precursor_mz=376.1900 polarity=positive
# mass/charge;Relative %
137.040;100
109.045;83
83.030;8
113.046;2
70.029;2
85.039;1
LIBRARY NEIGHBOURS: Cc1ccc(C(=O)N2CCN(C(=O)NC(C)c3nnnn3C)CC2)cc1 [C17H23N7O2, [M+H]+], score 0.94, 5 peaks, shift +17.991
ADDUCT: [M+H]+
NEUTRAL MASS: 375.1819
FORMULA: C17H22FN7O2
GROUPS: amide, urea, benzene ring, piperazine, aryl fluoride
SMILES: Cc1ccc(C(=O)N2CCN(C(=O)NC(C)c3nnnn3C)CC2)cc1F
INSTRUMENT: Bruker timsTOF Pro 2
COLLISION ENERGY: 60 eV
CCS: 180.1
